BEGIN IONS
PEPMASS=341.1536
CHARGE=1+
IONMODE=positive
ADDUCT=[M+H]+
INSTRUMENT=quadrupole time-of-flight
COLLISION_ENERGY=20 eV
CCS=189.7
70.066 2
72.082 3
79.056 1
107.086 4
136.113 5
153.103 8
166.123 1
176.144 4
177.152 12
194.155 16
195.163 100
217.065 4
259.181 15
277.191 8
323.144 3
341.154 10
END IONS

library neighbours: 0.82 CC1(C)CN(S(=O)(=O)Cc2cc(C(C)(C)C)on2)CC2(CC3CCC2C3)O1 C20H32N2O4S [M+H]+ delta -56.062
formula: C16H24N2O4S
fragments: 195.163 C12H21NO+, 194.155 C12H20NO+, 177.152 C12H19N+
groups: sulfonamide, morpholine
smiles: C12(CC3CCC1C3)CN(S(=O)(=O)Cc1ccon1)CC(C)(C)O2
name: (1S,2R,4R)-6',6'-dimethyl-4'-[(1,2-oxazol-3-yl)methanesulfonyl]spiro[bicyclo[2.2.1]heptane-2,2'-morpholine]
